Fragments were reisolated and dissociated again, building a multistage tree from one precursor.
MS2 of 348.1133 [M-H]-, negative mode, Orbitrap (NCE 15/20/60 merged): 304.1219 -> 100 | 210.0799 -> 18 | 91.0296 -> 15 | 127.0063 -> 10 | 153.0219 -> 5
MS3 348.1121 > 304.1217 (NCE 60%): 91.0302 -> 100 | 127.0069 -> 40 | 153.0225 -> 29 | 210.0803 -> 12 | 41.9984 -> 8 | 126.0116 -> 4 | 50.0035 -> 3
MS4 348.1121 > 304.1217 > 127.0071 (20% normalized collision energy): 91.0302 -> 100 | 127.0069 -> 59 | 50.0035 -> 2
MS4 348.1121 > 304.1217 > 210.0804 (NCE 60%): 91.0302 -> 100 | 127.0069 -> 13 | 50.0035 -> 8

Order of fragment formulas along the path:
C17H19ClN3O3- -(CO2)-> C16H19ClN3O- -(C11H15NO)-> C5H4ClN2-
C17H19ClN3O3- -(CO2)-> C16H19ClN3O- -(C6H6O)-> C10H13ClN3-
FORMULA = C17H20ClN3O3
SMILES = C(=O)(N1CCC(Nc2ncccc2Cl)CC1)C1(C(=O)O)CC=CC1
